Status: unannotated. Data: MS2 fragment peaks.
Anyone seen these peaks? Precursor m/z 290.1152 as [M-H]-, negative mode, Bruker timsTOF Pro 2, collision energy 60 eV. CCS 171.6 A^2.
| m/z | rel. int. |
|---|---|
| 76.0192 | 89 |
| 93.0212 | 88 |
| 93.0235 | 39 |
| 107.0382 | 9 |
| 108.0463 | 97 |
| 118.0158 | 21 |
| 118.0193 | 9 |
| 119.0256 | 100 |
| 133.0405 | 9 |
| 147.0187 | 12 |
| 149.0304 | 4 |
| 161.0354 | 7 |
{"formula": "C14H17N3O4", "smiles": "COc1ccc(C(=O)NC2CC(=O)N(C(C)C)C2=O)cn1"}
